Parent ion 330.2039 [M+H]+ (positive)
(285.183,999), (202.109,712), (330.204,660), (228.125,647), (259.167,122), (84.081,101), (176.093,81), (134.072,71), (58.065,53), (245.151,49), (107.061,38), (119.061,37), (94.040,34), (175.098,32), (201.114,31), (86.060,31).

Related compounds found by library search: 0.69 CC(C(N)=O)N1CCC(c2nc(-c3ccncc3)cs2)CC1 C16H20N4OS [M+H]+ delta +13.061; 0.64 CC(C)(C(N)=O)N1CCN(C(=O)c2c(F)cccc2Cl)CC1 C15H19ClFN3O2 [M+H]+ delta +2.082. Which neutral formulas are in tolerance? C18H26F3NO (-0.1 ppm), C16H23N7O (+0.7 ppm), C12H28FN3O6 (+1.2 ppm), C16H31N3S2 (+2.1 ppm), C15H28ClN5O (-4.9 ppm); 11 CHNOPSFCl formulas within 5 ppm. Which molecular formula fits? C16H23N7O. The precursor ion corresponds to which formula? C16H24N7O+. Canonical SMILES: Cc1cc(-n2cccn2)nc(N2CCN(C(C)(C)C(N)=O)CC2)n1. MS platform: Orbitrap ID-X. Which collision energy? stepped or merged NCE 20/30/60.
